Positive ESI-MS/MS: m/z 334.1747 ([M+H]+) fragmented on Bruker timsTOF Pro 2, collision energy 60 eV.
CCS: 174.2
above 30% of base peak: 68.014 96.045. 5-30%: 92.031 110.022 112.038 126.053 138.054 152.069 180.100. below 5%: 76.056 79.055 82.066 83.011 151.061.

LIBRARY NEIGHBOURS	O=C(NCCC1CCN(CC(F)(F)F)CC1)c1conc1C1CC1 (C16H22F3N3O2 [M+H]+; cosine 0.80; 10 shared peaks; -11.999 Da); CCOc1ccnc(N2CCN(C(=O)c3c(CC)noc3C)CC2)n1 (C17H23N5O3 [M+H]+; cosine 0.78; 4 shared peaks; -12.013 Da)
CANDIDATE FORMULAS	C15H22F3N3O2 (+3.0 ppm), C10H20F5N7 (-7.8 ppm), C15H28ClN3OS (+9.8 ppm); 34 CHNOPSFCl formulas within 10 ppm
FORMULA	C15H22F3N3O2
FRAGMENTS	180.100 C8H13F3N+; 138.054 C7H8NO2+; 126.053 C4H7F3N+; 112.038 C3H5F3N+; 110.022 C3H3F3N+
SMILES	CCc1noc(C)c1C(=O)NCC1CCN(CC(F)(F)F)CC1
